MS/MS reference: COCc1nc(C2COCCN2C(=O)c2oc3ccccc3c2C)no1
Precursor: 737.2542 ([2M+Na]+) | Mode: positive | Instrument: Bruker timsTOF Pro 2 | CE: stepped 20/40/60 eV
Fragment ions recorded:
159.0445, 10 | 244.0978, 4 | 380.1218, 100
Ion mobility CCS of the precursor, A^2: 253.4
